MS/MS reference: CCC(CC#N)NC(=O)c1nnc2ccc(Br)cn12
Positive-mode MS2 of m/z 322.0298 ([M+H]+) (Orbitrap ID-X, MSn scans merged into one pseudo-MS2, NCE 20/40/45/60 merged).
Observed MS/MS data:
above 30% of base peak: m/z 92.0368 [C5H4N2+], 170.9552, 173.9549, 197.9661 [C6H5BrN3+], 322.0298 [C12H13BrN5O+]
5-30%: m/z 83.0365 [C4H5NO+], 116.9333, 119.0477 [C6H5N3+], 143.9443, 155.9442, 281.0035 [C10H10BrN4O+]
